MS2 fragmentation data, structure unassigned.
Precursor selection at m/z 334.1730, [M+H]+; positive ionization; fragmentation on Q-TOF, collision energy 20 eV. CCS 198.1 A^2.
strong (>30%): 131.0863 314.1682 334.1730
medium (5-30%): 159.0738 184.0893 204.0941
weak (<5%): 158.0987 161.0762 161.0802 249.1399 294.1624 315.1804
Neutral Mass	333.1653
Precursor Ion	C18H22F2N3O+
Fragments	314.1682 C18H21FN3O+, 184.0893 C8H11FN3O+, 159.0738 C7H9F2N2+
Neutral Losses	FH (hydrogen fluoride) to 314.1682
Formula	C18H21F2N3O
Rdbe	9
Groups	amide; benzene ring; pyrazole
Smiles	Cc1nn(C(F)F)c(C)c1CC(=O)NC1CCc2ccccc2C1
